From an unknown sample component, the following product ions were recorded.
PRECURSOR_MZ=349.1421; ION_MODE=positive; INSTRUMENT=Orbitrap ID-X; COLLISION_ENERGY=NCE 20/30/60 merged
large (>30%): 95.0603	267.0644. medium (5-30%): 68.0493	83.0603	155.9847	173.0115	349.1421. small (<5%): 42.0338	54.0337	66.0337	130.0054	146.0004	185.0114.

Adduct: [M+H]+
Formula: C17H21ClN4O2
Smiles: Cc1[nH]ncc1CNC(=O)c1cnc(OC2CCCCC2)c(Cl)c1
